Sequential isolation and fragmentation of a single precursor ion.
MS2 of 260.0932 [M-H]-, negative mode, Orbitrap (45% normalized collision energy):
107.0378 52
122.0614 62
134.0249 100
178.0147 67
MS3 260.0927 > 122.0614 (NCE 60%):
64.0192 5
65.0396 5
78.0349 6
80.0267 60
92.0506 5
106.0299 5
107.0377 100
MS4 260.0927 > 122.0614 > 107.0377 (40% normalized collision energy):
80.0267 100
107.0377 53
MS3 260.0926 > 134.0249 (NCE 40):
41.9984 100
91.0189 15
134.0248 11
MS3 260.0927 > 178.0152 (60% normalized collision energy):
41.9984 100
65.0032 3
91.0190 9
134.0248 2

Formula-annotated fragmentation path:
C14H14NO4- -(C7H6O3)-> C7H8NO- -(CH3)-> C6H5NO-
C14H14NO4- -(C7H10O2)-> C7H4NO2-
C14H14NO4- -(C6H10)-> C8H4NO4-
Question: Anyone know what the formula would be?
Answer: C14H15NO4
Question: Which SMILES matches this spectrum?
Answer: C1(C(=O)Nc2ccc(C(=O)O)c(OC)c2)CC=CC1
Question: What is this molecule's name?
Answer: 4-(cyclopent-3-ene-1-amido)-2-methoxybenzoic acid
